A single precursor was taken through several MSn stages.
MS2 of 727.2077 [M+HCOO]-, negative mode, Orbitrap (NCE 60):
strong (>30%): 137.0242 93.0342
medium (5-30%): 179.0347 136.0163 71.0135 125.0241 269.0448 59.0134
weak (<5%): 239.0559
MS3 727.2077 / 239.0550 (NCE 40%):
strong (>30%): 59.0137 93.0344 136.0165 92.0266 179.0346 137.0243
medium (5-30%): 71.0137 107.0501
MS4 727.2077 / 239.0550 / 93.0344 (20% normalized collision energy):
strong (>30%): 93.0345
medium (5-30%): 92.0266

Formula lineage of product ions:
C32H39O19-, minus C21H28O13 gives C11H11O6-, minus C5H6O5 gives C6H5O-
1. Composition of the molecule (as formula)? C31H38O17
2. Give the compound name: Tenuifoliside A
3. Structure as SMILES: C(=O)(C=Cc1cc(OC)c(OC)c(OC)c1)OC1C(O)C(CO)OC1(CO)OC1OC(COC(=O)c2ccc(O)cc2)C(O)C(O)C1O
4. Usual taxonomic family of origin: Polygalaceae
